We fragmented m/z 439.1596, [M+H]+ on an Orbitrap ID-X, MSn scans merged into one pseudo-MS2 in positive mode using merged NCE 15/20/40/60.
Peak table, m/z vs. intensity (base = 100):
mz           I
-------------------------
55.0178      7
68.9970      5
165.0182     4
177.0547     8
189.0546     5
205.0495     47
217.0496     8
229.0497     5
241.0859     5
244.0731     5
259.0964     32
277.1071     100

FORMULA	C21H26O10
GROUPS	phenol; alcohol; glycoside; benzene ring
SMILES	Cc1cc(=O)c2c(O)c3c(cc2o1)OC(C)(C)C(OC1OC(CO)C(O)C(O)C1O)C3
NAME	sec-o-Glucosylhamaudol
REPORTED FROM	Saposhnikovia divaricata, Angelica japonica, Angelica genuflexa
